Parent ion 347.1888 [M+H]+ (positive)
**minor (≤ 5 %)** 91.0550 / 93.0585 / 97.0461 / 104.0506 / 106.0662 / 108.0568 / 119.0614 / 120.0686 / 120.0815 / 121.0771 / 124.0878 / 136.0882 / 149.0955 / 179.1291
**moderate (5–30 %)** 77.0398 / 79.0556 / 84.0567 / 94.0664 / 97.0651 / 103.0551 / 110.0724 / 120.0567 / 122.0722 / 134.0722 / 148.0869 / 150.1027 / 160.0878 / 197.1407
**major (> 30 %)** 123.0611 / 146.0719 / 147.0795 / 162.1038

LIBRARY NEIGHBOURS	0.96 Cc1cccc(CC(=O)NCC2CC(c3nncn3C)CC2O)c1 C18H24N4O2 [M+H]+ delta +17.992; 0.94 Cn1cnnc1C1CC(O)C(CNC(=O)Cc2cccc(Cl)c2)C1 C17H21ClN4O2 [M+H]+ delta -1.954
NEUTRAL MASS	346.1805
FORMULA	C18H23FN4O2
GROUPS	amide; alcohol; benzene ring; aryl fluoride
SMILES	C1(O)CC(c2nncn2C)CC1CNC(=O)Cc1cc(C)ccc1F
INSTRUMENT	Bruker timsTOF Pro 2
COLLISION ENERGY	60 eV
CCS	183.6
